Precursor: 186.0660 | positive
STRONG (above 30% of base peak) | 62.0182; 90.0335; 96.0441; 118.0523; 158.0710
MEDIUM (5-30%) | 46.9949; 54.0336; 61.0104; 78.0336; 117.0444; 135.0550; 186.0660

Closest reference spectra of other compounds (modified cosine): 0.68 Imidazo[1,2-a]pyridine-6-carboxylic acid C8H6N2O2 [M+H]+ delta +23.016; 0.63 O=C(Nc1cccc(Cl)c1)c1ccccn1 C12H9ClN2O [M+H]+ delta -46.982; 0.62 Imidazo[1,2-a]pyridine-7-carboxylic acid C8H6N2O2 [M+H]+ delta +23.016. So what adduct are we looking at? [M+H-H2O]+. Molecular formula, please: C10H9N3O2. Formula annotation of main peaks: 158.0710 C9H8N3+, 78.0336 C5H4N+. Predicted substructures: carboxylic acid, pyridine, pyrazole. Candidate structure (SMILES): Cc1cc(C(=O)O)nn1-c1ccccn1. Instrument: Orbitrap ID-X. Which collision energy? 45% (normalized).
